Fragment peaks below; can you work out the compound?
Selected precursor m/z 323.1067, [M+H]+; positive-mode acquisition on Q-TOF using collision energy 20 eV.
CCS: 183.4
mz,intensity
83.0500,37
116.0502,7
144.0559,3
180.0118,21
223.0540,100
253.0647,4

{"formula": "C15H18N2O4S", "smiles": "Cc1cc(S(=O)(=O)N2CCOCC23CCOC3)ccc1C#N"}
